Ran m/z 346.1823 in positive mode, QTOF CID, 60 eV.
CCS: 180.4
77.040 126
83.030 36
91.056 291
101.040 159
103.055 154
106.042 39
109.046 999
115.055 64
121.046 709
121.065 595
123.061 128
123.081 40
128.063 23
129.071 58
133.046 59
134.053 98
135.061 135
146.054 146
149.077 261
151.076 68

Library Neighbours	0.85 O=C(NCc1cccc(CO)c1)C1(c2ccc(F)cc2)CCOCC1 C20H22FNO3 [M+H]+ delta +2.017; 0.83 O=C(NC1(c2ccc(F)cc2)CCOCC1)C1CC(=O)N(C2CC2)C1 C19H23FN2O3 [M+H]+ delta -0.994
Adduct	[M+H]+
Candidate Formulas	C11H26F2N5O3P (+2.6 ppm), C20H24FNO3 (+2.9 ppm), C13H27N7S2 (-5.5 ppm), C15H24F5NO2 (+6.7 ppm), C17H26ClF2N3 (-9.6 ppm); 41 CHNOPSFCl formulas within 10 ppm
Formula	C20H24FNO3
Fragments	149.077 C10H10F+; 121.046 C8H6F+; 109.046 C7H6F+
Smiles	COc1ccc(OC)c(CNC2(c3ccc(F)cc3)CCOCC2)c1
Name	N-[(2,5-dimethoxyphenyl)methyl]-4-(4-fluorophenyl)oxan-4-amine
